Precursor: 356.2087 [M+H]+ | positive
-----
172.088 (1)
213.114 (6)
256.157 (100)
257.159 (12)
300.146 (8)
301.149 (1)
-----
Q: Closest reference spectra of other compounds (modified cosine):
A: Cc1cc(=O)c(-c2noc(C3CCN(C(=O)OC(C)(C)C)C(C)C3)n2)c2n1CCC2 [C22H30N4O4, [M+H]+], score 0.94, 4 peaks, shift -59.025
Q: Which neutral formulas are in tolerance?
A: C19H25N5O2 (+1.7 ppm), C16H29ClF3N3 (+3.4 ppm), C11H30ClN9S (-5.4 ppm); 34 CHNOPSFCl formulas within 10 ppm
Q: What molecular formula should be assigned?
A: C19H25N5O2
Q: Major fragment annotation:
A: 300.146 C15H18N5O2+, 256.157 C14H18N5+, 213.114 C12H13N4+
Q: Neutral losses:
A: C4H8 (butene) to 300.146, C5H8O2 (a Boc group, as isobutene + CO2) to 256.157
Q: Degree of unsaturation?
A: 10
Q: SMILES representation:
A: C1CN(c2cc(C)nc(-c3ccncc3)n2)CCN1C(=O)OC(C)(C)C
Q: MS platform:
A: Bruker timsTOF Pro 2
Q: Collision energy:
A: 40 eV
Q: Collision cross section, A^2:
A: 199.0
